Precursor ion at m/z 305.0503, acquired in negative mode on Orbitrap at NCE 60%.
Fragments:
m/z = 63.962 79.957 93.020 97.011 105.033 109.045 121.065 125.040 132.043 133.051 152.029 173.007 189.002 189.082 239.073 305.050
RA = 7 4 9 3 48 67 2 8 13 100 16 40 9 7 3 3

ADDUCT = [M-H]-
FORMULA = C13H11FN4O2S
GROUPS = aniline nitrogen; sulfonamide; benzene ring; pyridine; aryl fluoride
NAME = 4-FLUORO-3-METHYL-N-{[1,2,4]TRIAZOLO[4,3-A]PYRIDIN-8-YL}BENZENE-1-SULFONAMIDE
SMILES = c1cc(S(=O)(=O)Nc2cccn3cnnc23)cc(C)c1F
